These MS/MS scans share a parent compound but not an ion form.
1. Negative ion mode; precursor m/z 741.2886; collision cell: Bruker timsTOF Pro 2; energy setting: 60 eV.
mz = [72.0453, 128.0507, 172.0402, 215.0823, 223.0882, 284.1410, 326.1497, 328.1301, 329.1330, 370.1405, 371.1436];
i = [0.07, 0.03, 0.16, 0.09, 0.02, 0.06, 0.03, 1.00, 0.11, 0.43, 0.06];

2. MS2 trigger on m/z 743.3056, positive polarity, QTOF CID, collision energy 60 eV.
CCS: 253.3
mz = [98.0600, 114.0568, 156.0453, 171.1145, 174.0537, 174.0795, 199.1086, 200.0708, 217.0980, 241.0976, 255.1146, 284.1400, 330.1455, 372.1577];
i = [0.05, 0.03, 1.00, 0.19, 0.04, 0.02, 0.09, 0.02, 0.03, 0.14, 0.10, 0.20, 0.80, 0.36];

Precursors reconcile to 371.1479 from 741.2886 as [2M-H]-; 371.1492 from 743.3056 as [2M+H]+.
Based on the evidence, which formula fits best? C19H21N3O5. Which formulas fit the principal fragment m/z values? from the [2M+H]+ precursor, 330.1455 C17H20N3O4+, 284.1400 C16H18N3O2+, 241.0976 C14H13N2O2+, 171.1145 C8H15N2O2+, 156.0453 C10H6NO+. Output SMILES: CC(=O)N(CC(=O)O)CC1CN(C(=O)c2ccc3ncccc3c2)CCO1.
